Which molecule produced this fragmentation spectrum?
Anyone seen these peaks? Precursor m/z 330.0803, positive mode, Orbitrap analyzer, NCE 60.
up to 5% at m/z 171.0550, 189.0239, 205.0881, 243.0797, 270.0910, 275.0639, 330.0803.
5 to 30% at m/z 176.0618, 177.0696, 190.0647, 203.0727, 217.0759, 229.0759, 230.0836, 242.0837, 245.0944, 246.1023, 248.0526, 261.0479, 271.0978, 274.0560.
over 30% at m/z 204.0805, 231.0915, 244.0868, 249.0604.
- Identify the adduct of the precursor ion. [M+H]+
- Mass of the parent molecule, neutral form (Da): 329.0735
- Precursor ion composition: C18H12N5S+
- Peak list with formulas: 205.0881 C15H11N+, 204.0805 C15H10N+, 203.0727 C15H9N+
- Calculated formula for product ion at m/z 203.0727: C15H9N+
- Interpret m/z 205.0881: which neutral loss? C3HN4S
- Which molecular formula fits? C18H11N5S
- RDBE: 16
- Functional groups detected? benzene ring, pyridine
- Assigned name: 2-phenyl-4-[1,2,4]triazolo[3,4-b][1,3,4]thiadiazol-6-ylquinoline
- Which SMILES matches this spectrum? c1ccc(-c2cc(-c3nn4cnnc4s3)c3ccccc3n2)cc1
